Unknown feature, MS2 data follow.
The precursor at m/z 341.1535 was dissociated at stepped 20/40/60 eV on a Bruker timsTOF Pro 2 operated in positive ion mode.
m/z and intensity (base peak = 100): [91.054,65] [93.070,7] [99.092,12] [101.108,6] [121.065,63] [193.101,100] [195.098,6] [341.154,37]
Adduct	[M+H]+
Neutral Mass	340.1457
Precursor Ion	C16H25N2O4S+
Fragments	121.065 C8H9O+, 101.108 C5H13N2+, 99.092 C5H11N2+, 93.070 C7H9+, 91.054 C7H7+
Diagnostic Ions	91.054 = benzyl/tropylium
Formula	C16H24N2O4S
Rdbe	6
Groups	amide, methoxy, sulfonamide, benzene ring
Smiles	CCS(=O)(=O)N1CCCN(C(=O)Cc2ccccc2OC)CC1
Name	1-[4-(ethanesulfonyl)-1,4-diazepan-1-yl]-2-(2-methoxyphenyl)ethan-1-one
